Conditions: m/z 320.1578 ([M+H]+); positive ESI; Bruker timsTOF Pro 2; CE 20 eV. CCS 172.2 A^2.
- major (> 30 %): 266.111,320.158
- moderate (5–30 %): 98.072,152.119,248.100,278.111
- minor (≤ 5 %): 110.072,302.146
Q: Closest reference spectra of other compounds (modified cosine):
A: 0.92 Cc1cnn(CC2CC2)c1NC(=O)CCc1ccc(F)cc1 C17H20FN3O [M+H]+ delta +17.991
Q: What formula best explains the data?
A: C17H19F2N3O
Q: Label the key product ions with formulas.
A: 278.111 C14H14F2N3O+; 266.111 C13H14F2N3O+; 248.100 C13H12F2N3+; 98.072 C4H8N3+
Q: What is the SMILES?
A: Cc1cnn(CC2CC2)c1NC(=O)CCc1cc(F)ccc1F
